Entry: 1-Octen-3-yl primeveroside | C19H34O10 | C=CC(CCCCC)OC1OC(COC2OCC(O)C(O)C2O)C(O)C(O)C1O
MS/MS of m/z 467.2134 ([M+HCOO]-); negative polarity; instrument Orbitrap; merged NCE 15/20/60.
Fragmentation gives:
44.9979,0.183 = CHO2-; 59.0135,0.177 = C2H3O2-; 71.0136,0.260 = C3H3O2-; 73.0292,0.102 = C3H5O2-; 85.0292,0.164 = C4H5O2-; 101.0242,0.150 = C4H5O3-; 289.1644,0.716 = C14H25O6-; 421.2062,1.000 = C19H33O10-
